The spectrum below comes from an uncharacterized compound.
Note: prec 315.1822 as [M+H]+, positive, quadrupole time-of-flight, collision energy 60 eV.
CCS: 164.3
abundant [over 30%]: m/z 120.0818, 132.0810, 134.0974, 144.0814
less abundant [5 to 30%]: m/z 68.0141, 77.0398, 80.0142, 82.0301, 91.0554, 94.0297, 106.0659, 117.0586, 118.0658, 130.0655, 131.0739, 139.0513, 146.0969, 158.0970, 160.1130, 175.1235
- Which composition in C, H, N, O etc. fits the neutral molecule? C17H22N4O2
- What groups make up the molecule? methoxy, pyridine, piperidine, pyrimidine
- Compound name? 2-(methoxymethyl)-6-[4-(6-methylpyridin-3-yl)piperidin-1-yl]pyrimidin-4-ol
- Inferred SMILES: COCc1nc(O)cc(N2CCC(c3ccc(C)nc3)CC2)n1
